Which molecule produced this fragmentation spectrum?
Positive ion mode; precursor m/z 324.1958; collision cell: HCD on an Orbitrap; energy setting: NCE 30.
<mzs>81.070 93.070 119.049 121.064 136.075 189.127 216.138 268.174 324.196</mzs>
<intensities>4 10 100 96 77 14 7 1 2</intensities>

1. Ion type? [M+H]+
2. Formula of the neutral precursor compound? C21H25NO2
3. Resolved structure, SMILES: COc1ccc(C2(CNC(=O)c3ccc(C)cc3)CCCC2)cc1
